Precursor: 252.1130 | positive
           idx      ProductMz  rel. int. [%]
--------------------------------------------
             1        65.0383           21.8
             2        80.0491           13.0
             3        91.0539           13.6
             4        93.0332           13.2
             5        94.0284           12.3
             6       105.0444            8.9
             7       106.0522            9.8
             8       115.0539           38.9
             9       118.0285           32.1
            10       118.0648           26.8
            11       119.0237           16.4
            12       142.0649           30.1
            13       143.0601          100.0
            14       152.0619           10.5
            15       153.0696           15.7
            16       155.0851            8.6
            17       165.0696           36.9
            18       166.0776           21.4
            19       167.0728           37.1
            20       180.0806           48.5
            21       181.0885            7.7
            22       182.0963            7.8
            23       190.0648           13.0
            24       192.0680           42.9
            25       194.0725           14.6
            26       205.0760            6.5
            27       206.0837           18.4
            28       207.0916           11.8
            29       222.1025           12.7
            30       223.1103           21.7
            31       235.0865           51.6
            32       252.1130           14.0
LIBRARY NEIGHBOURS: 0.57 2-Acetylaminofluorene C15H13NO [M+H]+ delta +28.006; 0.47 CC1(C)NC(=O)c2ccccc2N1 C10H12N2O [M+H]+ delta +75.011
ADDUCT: [M+H]+
CANDIDATE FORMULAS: C7H14F5N3O (+0.1 ppm), C15H13N3O (-0.6 ppm), C7H17N5O3S (+2.0 ppm); 5 CHNOPSFCl formulas within 5 ppm
FORMULA: C15H13N3O
RDBE: 11
SMILES: Cc1ccc(-c2cc(-c3ccco3)nc(N)n2)cc1
INSTRUMENT: Orbitrap ID-X
COLLISION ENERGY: 60% (normalized)
